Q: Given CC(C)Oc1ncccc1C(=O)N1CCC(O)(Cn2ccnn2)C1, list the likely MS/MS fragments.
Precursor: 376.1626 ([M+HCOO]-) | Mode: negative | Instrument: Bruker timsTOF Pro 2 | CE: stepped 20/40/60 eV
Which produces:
S > 30 %:
376.164; 247.108; 187.051
M 5–30 %:
330.156; 288.112; 205.062; 159.055; 133.041; 110.025; 103.030; 94.030; 68.025
Collision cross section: 187.7
